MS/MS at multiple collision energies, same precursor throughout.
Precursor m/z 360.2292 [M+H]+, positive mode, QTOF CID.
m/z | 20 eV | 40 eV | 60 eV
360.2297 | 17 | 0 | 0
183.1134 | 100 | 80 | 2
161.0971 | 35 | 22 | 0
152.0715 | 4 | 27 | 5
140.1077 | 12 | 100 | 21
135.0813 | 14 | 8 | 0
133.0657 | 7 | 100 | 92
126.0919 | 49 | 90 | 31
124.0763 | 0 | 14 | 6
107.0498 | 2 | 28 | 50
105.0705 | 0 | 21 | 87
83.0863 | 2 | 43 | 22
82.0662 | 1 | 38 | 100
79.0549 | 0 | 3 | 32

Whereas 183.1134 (C9H15N2O2+) is the most intense fragment under gentle conditions, 82.0662 (C5H8N+) prevails under harsh ones.
Q: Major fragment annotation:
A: 183.1134 C9H15N2O2+, 161.0971 C11H13O+, 152.0715 C8H10NO2+, 140.1077 C8H14NO+, 135.0813 C9H11O+, 133.0657 C9H9O+, 126.0919 C7H12NO+, 124.0763 C7H10NO+
Q: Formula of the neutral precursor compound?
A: C20H29N3O3
Q: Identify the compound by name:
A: N-[(1R,2S)-2-(4-ethoxyphenyl)cyclopropyl]-4-[(methylcarbamoyl)methyl]piperidine-1-carboxamide
Q: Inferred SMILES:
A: CCOc1ccc(C2CC2NC(=O)N2CCC(CC(=O)NC)CC2)cc1
